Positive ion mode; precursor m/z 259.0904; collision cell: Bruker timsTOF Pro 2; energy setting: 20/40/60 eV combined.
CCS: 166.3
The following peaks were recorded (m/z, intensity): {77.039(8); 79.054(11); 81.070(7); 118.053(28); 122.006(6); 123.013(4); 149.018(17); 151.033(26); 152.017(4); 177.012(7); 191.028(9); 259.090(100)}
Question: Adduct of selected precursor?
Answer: [M+H]+
Question: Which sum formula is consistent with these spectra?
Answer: C14H14N2OS
Question: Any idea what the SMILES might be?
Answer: C#CCCCCC(=O)Nc1ccc2sncc2c1
